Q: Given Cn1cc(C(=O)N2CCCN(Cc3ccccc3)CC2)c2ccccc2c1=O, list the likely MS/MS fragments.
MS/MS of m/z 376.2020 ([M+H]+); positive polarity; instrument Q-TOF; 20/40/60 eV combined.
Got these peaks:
89.0388 (11), 103.0546 (3), 131.0498 (9), 143.0372 (3), 158.0607 (10), 186.0557 (100), 376.2025 (24)
Ion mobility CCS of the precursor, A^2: 191.4
